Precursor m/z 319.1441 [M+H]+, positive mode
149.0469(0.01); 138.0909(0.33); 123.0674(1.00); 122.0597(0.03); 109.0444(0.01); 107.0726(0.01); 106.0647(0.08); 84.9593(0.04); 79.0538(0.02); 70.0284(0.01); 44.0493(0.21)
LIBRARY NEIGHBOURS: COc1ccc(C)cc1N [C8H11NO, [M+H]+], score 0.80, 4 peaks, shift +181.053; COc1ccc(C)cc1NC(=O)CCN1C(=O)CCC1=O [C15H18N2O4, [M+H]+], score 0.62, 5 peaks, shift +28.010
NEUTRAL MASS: 318.1380
FORMULA: C17H19FN2O3
GROUPS: methoxy; urea; benzene ring; aryl fluoride
SMILES: COc1ccc(C)cc1NC(=O)NCCOc1ccc(F)cc1
INSTRUMENT: Orbitrap ID-X
COLLISION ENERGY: NCE 60
